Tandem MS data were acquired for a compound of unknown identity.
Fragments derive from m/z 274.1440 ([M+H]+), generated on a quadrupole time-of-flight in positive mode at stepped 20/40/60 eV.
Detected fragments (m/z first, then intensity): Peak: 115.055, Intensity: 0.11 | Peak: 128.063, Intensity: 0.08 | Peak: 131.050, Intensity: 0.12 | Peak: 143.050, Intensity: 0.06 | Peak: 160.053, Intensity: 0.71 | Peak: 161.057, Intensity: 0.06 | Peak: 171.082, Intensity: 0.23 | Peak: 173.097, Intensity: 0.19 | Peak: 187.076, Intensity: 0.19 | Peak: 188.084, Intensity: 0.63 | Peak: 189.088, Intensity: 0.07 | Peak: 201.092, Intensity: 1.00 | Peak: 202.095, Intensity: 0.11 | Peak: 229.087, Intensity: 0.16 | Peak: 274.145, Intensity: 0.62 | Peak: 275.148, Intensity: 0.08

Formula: C16H19NO3
Smiles: CN(C)C(=O)COc1ccc2oc3c(c2c1)CCCC3
